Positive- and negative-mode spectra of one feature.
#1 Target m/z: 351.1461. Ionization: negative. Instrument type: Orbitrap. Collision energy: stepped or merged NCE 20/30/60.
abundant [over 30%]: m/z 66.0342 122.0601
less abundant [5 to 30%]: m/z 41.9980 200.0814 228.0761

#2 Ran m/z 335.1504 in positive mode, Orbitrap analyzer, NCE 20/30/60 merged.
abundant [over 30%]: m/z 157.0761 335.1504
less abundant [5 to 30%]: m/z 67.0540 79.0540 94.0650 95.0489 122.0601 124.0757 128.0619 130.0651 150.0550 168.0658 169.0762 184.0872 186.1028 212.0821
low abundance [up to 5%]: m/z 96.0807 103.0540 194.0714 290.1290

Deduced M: 352.1534 from 351.1461 as [M-H]-, 352.1537 from 335.1504 as [M+H-H2O]+.
From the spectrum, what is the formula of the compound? C19H20N4O3
Which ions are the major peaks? from the [M+H-H2O]+ precursor, 212.0821 C12H10N3O+, 186.1028 C11H12N3+, 157.0761 C10H9N2+, 124.0757 C7H10NO+, 122.0601 C7H8NO+
Propose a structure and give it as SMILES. O=C(NCC(O)c1ccc(-n2cccn2)cc1)c1noc2c1CCCC2
